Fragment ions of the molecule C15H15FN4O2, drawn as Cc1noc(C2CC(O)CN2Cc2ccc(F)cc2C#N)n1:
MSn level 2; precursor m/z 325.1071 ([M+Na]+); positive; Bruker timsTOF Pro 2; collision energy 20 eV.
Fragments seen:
Major (over 30%): 219.0932 / 241.0750 / 325.1080
Moderate (5 to 30%): 201.0809 / 223.0584 / 223.0670
Minor (up to 5%): 154.0863
